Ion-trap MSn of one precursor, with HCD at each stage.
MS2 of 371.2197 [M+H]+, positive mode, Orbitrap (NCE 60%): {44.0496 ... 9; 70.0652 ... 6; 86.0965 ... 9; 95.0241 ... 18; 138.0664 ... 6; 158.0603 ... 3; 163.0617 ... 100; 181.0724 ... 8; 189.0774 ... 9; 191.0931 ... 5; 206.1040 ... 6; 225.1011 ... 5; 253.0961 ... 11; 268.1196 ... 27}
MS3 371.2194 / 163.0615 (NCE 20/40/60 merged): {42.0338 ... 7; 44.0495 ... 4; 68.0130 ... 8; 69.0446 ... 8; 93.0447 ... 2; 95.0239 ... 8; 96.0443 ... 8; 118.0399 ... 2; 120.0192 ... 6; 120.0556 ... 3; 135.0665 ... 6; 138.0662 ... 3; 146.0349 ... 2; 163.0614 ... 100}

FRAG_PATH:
C19H27N6O2+, minus C12H20N2O gives C7H7N4O+
Formula	C19H26N6O2
Smiles	COc1ccc(NC(=O)c2cnc(N3CCN(C(C)C)CC3)nc2N)cc1
